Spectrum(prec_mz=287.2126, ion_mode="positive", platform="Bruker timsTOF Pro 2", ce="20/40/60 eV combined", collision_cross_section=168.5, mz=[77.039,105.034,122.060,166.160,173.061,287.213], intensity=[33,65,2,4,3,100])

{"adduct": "[M+H]+", "formula": "C18H26N2O", "precursor_ion": "C18H27N2O+", "rdbe": "7", "smiles": "O=C(c1ccccc1)N1CCCCCC1C1CCNCC1"}
